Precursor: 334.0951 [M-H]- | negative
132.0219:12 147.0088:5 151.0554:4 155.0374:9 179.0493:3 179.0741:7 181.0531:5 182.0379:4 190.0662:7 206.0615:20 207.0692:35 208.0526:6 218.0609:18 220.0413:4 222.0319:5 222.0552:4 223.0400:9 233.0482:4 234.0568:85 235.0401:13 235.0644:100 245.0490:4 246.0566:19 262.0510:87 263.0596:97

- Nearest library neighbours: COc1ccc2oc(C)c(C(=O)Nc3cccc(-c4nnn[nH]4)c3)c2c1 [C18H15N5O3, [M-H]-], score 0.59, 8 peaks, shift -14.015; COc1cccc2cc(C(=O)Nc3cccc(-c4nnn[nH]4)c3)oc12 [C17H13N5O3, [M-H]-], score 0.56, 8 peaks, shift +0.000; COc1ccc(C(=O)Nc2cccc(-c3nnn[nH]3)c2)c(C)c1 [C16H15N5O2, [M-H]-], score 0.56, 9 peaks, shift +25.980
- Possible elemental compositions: C11H18ClF4N3O2 (0.0 ppm), C17H13N5O3 (+1.6 ppm), C14H19F2NO4S (+6.2 ppm); 70 CHNOPSFCl formulas within 10 ppm
- What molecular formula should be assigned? C17H13N5O3
- Peak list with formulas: 246.0566 C16H8NO2-; 234.0568 C15H8NO2-; 206.0615 C14H8NO-
- Best-matching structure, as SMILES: COc1ccc2occ(C(=O)Nc3cccc(-c4nnn[nH]4)c3)c2c1
- MS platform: Bruker timsTOF Pro 2
- Which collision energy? 40 eV
- Collision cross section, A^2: 177.8
